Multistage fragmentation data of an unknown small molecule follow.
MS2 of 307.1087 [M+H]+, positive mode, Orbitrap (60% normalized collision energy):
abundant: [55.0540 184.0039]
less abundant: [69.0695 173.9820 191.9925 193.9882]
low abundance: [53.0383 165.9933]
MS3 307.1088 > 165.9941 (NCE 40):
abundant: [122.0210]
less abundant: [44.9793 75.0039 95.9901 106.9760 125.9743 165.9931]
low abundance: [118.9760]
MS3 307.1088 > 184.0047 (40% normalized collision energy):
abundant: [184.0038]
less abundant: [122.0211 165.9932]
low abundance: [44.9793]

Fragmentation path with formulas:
C13H18F3N2OS+ -(C8H15NO)-> C5H3F3NS+
Q: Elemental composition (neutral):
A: C13H17F3N2OS
Q: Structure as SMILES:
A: CCC1(CNC(=O)Cc2nc(C(F)(F)F)cs2)CCC1
